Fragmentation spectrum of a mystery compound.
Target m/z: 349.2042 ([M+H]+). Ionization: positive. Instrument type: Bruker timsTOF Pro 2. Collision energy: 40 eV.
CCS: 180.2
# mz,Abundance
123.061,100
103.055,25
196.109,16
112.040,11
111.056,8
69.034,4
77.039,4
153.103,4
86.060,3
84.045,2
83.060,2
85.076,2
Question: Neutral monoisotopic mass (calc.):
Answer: 348.1962
Question: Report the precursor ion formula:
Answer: C18H26FN4O2+
Question: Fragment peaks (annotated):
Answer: 196.109 C9H14N3O2+, 123.061 C8H8F+, 77.039 C6H5+, 69.034 C4H5O+
Question: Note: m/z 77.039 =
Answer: C6H5+
Question: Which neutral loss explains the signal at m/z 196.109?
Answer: C9H12FN
Question: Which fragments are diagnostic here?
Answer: 77.039 = phenyl
Question: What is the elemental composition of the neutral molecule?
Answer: C18H25FN4O2
Question: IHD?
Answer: 8
Question: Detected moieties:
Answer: urea, benzene ring, aryl fluoride
Question: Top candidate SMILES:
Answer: CC(C)c1noc(CCCNC(=O)N(C)C(C)c2ccccc2F)n1
Question: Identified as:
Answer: 1-[1-(2-fluorophenyl)ethyl]-1-methyl-3-{3-[3-(propan-2-yl)-1,2,4-oxadiazol-5-yl]propyl}urea
